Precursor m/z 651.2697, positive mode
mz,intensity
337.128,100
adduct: [2M+Na]+
formula: C16H18N4O3
instrument: Bruker timsTOF Pro 2
collision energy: 60 eV
ccs: 255.8
